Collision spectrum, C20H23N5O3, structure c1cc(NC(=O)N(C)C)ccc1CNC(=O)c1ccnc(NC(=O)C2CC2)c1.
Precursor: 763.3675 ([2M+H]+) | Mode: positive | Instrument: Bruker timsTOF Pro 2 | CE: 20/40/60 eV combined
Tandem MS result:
strong (>30%): 382.188 177.103
medium (5-30%): 218.093 132.045
weak (<5%): 337.130 206.093 165.102 106.066 72.044
Collision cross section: 266.2
